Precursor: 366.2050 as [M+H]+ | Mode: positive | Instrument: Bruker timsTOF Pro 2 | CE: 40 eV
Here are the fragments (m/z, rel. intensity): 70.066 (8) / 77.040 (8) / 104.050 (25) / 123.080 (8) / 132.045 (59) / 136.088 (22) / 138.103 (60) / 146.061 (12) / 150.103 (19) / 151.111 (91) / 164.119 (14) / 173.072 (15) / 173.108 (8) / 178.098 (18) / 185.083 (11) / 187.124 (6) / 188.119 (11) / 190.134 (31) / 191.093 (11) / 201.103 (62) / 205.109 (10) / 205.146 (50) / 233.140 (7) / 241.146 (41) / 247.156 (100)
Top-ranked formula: C19H23N7O
Q: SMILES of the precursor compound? c1cccc2c1nnn2CC(=O)N1CCCC1c1nnc2n1CCCCC2
